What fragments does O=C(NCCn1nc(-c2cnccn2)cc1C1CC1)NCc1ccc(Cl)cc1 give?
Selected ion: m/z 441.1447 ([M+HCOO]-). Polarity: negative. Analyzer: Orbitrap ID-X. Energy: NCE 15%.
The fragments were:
(44.9977, 1.000), (395.1387, 0.371) [C20H20ClN6O-], (185.0826, 0.108) [C10H9N4-], (441.1444, 0.102), (183.0322, 0.026) [C8H8ClN2O-]
